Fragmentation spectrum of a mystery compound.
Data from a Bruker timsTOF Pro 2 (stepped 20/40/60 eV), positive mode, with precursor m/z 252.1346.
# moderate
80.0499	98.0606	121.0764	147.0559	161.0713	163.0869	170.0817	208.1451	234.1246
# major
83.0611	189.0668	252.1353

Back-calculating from [M+H]+, 252.1346 - 1.0073 yields a neutral mass of 251.1273 Da.
Formula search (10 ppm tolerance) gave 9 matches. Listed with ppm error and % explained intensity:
C12H17N3O3 +1.3 ppm, 80%
C10H19F2N3S +2.2 ppm, 30%
C9H18FN3O4 -3.2 ppm, 31%
C7H18ClN7O +4.7 ppm, 78%
C10H14FN7 -8.6 ppm, 30%
Parsimony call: C12H17N3O3 (+1.3 ppm, RDBE 6) beats C7H18ClN7O, which covers the fragments equally but needs more heteroatom kinds.
What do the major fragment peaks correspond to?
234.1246 C12H16N3O2+, loss of water (H2O)
189.0668 C10H9N2O2+, loss of C2H9NO
147.0559 C8H7N2O+, loss of C4H11NO2
98.0606 C5H8NO+, loss of C7H10N2O2
83.0611 C4H7N2+, loss of C8H11NO3
The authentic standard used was rac-(2R,3R)-1-ethyl-2-(1-methyl-1H-pyrazol-5-yl)-6-oxopiperidine-3-carboxylic acid, C12H17N3O3, SMILES CCN1C(=O)CCC(C(=O)O)C1c1ccnn1C.
Why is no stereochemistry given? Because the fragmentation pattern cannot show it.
